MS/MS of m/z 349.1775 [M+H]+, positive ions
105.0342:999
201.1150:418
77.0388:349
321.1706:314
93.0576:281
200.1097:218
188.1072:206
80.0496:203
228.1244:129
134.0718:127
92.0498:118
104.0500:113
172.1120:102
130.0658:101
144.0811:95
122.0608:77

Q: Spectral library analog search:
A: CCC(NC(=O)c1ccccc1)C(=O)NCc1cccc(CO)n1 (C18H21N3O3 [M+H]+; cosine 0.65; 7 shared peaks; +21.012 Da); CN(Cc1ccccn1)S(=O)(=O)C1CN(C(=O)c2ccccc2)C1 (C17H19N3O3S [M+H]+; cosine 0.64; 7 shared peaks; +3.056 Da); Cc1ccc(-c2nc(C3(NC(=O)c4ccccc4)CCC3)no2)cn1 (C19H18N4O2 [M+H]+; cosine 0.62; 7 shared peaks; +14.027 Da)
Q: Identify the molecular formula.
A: C19H20N6O
Q: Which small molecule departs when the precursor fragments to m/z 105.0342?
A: C12H16N6
Q: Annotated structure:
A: O=C(NC1(c2nnn(Cc3ccncc3)n2)CCCC1)c1ccccc1
Q: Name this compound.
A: N-(1-{2-[(pyridin-4-yl)methyl]-2H-1,2,3,4-tetrazol-5-yl}cyclopentyl)benzamide
Q: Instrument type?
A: Bruker timsTOF Pro 2
Q: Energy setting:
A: stepped 20/40/60 eV
Q: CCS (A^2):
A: 188.0
